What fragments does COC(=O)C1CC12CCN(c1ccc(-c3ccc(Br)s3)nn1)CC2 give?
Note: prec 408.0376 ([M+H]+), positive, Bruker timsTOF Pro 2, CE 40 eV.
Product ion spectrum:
93.0706 11 C7H9+
120.0812 6 C8H10N+
162.0254 3 C8H6N2S+
188.0286 3 C9H6N3S+
240.9445 5 C8H6BrN2S+
255.9546 10 C8H7BrN3S+
267.9543 100 C9H7BrN3S+
281.9702 3 C10H9BrN3S+
348.0167 7 C15H15BrN3S+
376.0123 12 C16H15BrN3OS+
408.0378 11 C17H19BrN3O2S+
Collision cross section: 191.3
